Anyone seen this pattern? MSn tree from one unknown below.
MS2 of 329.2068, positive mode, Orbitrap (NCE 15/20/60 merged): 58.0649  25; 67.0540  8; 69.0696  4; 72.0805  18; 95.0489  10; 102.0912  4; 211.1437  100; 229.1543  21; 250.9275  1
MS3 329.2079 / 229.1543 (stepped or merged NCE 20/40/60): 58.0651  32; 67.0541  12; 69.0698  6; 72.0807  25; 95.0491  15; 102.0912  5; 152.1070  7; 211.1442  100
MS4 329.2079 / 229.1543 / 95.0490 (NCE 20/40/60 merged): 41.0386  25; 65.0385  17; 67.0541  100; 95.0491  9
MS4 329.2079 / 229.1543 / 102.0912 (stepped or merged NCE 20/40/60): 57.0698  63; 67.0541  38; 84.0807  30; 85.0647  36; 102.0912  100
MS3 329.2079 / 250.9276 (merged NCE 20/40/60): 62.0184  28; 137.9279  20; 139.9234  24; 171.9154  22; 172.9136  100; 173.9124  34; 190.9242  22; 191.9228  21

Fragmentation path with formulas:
C16H29N2O5+, minus C5H8O2 gives C11H21N2O3+, minus C6H9NO2 gives C5H12NO+
- Which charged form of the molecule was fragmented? [M+H]+
- So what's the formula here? C16H28N2O5
- Can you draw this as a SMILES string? CCCC(NC(=O)OC(C)(C)C)C(OC(C)=O)C(=O)NC1CC1
